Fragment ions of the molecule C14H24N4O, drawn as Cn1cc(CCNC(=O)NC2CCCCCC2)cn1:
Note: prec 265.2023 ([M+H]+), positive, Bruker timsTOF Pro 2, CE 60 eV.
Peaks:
68.050 22 C4H6N+
80.051 53 C5H6N+
81.045 31 C4H5N2+
82.066 143 C5H8N+
83.061 127 C4H7N2+
92.050 22 C6H6N+
94.054 72 C5H6N2+
109.077 999 C6H9N2+
